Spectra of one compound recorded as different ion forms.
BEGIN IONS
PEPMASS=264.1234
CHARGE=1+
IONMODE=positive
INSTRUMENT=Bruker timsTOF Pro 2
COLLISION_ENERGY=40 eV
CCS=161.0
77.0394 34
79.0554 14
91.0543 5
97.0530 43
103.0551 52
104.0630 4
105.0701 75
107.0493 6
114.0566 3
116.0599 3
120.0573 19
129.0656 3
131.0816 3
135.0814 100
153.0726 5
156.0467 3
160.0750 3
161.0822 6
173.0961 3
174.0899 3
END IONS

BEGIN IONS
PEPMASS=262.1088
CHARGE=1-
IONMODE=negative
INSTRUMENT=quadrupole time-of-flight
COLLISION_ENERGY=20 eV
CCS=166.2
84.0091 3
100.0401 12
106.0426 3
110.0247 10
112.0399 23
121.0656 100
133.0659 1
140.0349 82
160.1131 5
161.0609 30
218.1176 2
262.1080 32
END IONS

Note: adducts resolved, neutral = 263.1161 from 264.1234 as [M+H]+, 263.1161 from 262.1088 as [M-H]-.
Which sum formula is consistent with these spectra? C14H17NO4. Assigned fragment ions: from the [M+H]+ precursor, 135.0814 C9H11O+, 105.0701 C8H9+, 103.0551 C8H7+, 97.0530 C5H7NO+, 77.0394 C6H5+. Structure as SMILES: CCc1ccccc1OCC(=O)NC1(C(=O)O)CC1.
